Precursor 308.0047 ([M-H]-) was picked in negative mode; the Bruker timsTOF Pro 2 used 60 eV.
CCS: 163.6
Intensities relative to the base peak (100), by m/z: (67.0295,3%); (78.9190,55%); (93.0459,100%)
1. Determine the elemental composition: C12H12BrN3O2
2. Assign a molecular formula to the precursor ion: C12H11BrN3O2-
3. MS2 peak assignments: 93.0459 C5H5N2-; 78.9190 Br-
4. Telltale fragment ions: 78.9190 = bromide
5. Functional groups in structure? amide, furan, aryl bromide
6. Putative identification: 5-bromo-3-methyl-N-[2-(pyridazin-4-yl)ethyl]furan-2-carboxamide
7. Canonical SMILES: Cc1cc(Br)oc1C(=O)NCCc1ccnnc1
